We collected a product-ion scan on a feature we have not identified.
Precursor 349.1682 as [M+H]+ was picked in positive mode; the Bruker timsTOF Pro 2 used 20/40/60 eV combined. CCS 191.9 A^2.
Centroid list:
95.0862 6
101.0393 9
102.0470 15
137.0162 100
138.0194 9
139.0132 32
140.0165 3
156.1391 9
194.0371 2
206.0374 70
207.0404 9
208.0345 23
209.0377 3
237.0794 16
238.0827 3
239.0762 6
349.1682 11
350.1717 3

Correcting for [M+H]+, the parent compound comes out at 349.1682 - 1.0073 = 348.1609 Da.
formula_candidates=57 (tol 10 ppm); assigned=C19H25ClN2O2; error=+1.3 ppm; rdbe=8
Given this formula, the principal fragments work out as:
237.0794 C12H14ClN2O+, loss of C7H12O
206.0374 C11H9ClNO+, loss of C8H17NO
156.1391 C9H18NO+, loss of C10H8ClNO
95.0862 C7H11+, loss of C12H15ClN2O2
Fragment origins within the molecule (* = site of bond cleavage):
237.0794 *N(C)Cc1nc(C)c(-c2ccc(Cl)cc2)o1
206.0374 *Cc1nc(C)c(-c2ccc(Cl)cc2)o1
156.1391 *CN(C)C1(CO)CCC(C)C1
95.0862 *CC1(*)CCC(C)C1
Compound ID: [1-({[5-(4-chlorophenyl)-4-methyl-1,3-oxazol-2-yl]methyl}(methyl)amino)-3-methylcyclopentyl]methanol; molecular formula C19H25ClN2O2; SMILES Cc1nc(CN(C)C2(CO)CCC(C)C2)oc1-c1ccc(Cl)cc1
